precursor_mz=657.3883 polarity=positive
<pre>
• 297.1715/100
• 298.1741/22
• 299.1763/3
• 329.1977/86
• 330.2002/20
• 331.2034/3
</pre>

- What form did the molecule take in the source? [2M+H]+
- Which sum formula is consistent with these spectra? C18H24N4O2
- Which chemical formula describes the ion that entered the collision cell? C36H49N8O4+
- Enter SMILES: COC(C)c1cccc(NC2CCCN(c3cnn(C)c3)C2=O)c1
- MS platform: Bruker timsTOF Pro 2
- Collision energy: 20 eV
- CCS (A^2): 247.3
